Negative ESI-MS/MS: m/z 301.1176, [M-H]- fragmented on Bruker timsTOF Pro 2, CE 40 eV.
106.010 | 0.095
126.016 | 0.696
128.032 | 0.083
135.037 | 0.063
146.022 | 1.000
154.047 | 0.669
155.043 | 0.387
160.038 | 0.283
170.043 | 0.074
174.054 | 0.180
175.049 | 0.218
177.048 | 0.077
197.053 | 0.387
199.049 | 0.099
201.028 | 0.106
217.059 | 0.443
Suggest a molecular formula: C14H17F3N2O2
Assigned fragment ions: 217.059 C9H8F3N2O-, 146.022 C6H3F3N-, 126.016 C6H2F2N-
Which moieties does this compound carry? amide; alcohol; pyridine; trifluoromethyl
Report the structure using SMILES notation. O=C(CC1(O)CCCC1)NCc1cccc(C(F)(F)F)n1
